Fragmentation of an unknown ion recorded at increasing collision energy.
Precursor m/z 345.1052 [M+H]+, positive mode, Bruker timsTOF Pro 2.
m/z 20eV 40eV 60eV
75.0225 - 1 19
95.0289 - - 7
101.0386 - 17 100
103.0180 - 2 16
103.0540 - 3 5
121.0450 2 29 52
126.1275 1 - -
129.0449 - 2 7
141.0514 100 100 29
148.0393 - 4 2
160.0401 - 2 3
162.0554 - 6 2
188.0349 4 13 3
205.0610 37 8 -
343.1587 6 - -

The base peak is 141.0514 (C8H7F2+) when the collision energy is low and 101.0386 (C8H5+) when it is high.
Main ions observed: 205.0610 C10H9N2O3+, 188.0349 C10H6NO3+, 141.0514 C8H7F2+, 121.0450 C8H6F+, 103.0180 C7H3O+, 101.0386 C8H5+, 75.0225 C6H3+. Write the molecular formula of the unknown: C18H14F2N2O3. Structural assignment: CC(NC(=O)c1ccc2c(c1)C(=O)N(C)C2=O)c1ccc(F)cc1F.
